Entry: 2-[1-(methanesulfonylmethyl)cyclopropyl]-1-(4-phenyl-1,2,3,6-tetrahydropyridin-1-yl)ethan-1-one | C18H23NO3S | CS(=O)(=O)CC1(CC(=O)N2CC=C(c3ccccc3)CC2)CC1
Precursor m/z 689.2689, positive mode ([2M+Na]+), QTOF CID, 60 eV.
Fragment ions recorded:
> 356.1292;999
> 254.1541;188
> 186.0921;94
> 276.1352;38
> 143.0871;29
> 158.0980;25
> 124.0754;21
